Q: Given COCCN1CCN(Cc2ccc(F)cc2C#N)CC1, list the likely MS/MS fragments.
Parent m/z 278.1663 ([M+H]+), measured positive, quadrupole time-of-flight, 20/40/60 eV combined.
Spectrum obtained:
m/z	Int.	ion
278.167	100	C15H21FN3O+
99.092	48	C5H11N2+
134.040	23	C8H5FN+
112.100	16	C6H12N2+
70.065	9	C4H8N+
97.076	8	C5H9N2+
246.141	7	C14H17FN3+
107.029	6	C7H4F+
84.068	4	C4H8N2+
102.092	3	C5H12NO+
177.083	3	C10H10FN2+
83.060	2	C4H7N2+
Collision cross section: 164.0
